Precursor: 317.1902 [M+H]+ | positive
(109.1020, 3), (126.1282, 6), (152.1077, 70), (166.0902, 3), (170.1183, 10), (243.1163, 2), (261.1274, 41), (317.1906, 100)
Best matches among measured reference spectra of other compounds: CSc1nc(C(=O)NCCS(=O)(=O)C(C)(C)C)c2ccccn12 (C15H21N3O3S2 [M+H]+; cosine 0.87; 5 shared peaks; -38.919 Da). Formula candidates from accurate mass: C15H26ClFN4 (-0.3 ppm), C15H28N2O3S (+2.7 ppm), C17H26F2O3 (-6.6 ppm); 21 CHNOPSFCl formulas within 10 ppm. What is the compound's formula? C15H28N2O3S. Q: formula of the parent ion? C15H29N2O3S+. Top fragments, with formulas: 261.1274 C11H21N2O3S+; 152.1077 C9H14NO+; 126.1282 C8H16N+. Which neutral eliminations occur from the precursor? C4H8 (butene) to 261.1274. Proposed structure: CC(C)(C)S(=O)(=O)CCNC(=O)N1CCC2CCCCC21. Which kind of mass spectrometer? Bruker timsTOF Pro 2. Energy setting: 20 eV. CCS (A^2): 174.3.
